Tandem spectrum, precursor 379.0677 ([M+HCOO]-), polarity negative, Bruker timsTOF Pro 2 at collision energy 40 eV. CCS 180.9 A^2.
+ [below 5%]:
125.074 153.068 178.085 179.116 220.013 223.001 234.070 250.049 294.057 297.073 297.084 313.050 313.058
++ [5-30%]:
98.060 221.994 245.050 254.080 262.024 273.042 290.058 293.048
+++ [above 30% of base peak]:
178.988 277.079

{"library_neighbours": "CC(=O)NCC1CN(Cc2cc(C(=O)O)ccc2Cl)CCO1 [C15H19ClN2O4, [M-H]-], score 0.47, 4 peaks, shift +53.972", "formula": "C14H14ClF3N2O2", "smiles": "CC1CN(C(=O)c2cc(Cl)cc(C(F)(F)F)c2)CC1C(N)=O", "name": "(3S,4S)-1-[3-chloro-5-(trifluoromethyl)benzoyl]-4-methylpyrrolidine-3-carboxamide"}
